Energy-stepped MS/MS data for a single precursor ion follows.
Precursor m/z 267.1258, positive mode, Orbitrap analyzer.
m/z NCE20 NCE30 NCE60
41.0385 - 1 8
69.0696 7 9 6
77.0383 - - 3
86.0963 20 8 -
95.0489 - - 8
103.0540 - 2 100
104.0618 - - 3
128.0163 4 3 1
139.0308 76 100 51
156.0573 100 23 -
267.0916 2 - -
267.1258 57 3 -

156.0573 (C8H11ClN+) dominates at low energy and 103.0540 (C8H7+) at high energy.
adduct: [M+H]+
fragments: 156.0573 C8H11ClN+, 139.0308 C8H8Cl+, 103.0540 C8H7+, 86.0963 C5H12N+
formula: C14H19ClN2O
smiles: O=C(NCCc1cccc(Cl)c1)NCC1CCC1
